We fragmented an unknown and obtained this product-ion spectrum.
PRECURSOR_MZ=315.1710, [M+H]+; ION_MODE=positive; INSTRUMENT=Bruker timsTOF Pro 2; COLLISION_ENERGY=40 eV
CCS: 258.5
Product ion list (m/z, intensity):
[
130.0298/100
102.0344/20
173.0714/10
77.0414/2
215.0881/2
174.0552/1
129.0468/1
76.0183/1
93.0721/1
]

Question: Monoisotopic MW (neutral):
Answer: 314.1630
Question: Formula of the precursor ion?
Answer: C18H23N2O3+
Question: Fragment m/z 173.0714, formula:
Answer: C10H9N2O+
Question: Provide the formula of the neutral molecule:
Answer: C18H22N2O3
Question: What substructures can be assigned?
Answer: amide, methoxy, nitrile, benzene ring, morpholine
Question: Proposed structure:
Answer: COC1CCCC1C1COCCN1C(=O)c1ccc(C#N)cc1
Question: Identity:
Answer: 4-[3-(2-methoxycyclopentyl)morpholine-4-carbonyl]benzonitrile
